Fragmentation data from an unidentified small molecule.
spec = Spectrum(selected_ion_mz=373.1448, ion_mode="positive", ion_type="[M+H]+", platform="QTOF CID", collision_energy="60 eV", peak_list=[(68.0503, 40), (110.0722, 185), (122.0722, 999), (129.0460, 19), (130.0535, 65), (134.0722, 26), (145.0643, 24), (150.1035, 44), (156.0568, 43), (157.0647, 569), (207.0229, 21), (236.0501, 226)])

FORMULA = C17H20N6O2S
SMILES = Cn1c(CNc2ncnc3ccc(S(C)(=O)=O)cc23)nnc1C1CCC1
